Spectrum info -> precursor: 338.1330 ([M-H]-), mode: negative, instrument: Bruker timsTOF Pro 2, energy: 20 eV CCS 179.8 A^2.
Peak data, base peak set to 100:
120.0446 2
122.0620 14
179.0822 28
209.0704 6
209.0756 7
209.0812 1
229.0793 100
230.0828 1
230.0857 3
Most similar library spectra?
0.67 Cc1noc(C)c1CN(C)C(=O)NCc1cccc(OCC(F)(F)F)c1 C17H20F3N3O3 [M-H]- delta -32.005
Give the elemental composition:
C16H19F2N3O3
Elemental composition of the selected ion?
C16H18F2N3O3-
Note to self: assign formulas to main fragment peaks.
229.0793 C10H11F2N2O2-; 179.0822 C9H11N2O2-
Identify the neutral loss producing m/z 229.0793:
C6H7NO
Putative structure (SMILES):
Cc1noc(C)c1CN(C)C(=O)NCc1cccc(OC(F)F)c1
